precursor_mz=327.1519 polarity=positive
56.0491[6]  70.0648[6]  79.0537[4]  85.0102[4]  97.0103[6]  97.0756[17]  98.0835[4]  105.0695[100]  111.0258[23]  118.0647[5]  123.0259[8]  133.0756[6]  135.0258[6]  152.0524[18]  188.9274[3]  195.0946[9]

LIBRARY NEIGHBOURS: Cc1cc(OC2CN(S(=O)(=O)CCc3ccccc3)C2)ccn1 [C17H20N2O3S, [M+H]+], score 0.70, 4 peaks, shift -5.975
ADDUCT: [M+H-H2O]+
FORMULA: C19H24N2O2S
SMILES: C(=O)(Cc1cccc(C)c1)N1CCN(CC(O)c2cccs2)CC1
INSTRUMENT: Orbitrap ID-X
COLLISION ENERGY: NCE 60%
